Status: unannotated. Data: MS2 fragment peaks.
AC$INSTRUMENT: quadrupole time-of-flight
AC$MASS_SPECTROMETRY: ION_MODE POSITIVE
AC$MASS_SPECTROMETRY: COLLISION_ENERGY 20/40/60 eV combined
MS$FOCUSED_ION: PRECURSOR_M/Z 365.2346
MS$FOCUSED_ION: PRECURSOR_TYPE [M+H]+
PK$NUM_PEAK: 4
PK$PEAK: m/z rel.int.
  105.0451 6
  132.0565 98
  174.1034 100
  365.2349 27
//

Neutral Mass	364.2263
Fragments	174.1034 C10H12N3+; 132.0565 C7H6N3+
Formula	C22H28N4O
Smiles	CC(C)n1ncc2cc(CN3CCC(OCc4ccccc4)CC3)cnc21
Name	4-(benzyloxy)-1-{[1-(propan-2-yl)-1H-pyrazolo[3,4-b]pyridin-5-yl]methyl}piperidine
